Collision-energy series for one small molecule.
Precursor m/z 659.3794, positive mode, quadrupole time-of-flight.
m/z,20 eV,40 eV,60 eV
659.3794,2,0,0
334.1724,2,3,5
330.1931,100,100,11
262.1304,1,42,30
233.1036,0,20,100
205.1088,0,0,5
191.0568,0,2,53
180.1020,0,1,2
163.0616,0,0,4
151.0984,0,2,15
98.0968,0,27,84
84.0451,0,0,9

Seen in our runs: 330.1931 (C17H24N5O2+) tops the low-energy scan, 233.1036 (C11H13N4O2+) tops the high-energy scan.
What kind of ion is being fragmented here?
[2M+H]+
Q: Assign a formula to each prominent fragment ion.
330.1931 C17H24N5O2+, 262.1304 C12H16N5O2+, 233.1036 C11H13N4O2+, 191.0568 C8H7N4O2+, 151.0984 C7H11N4+, 98.0968 C6H12N+
Give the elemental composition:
C17H23N5O2
Report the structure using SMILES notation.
CC(C)n1cc(C#N)c(NC(=O)C2CC(=O)N(C3CCCC3)C2)n1
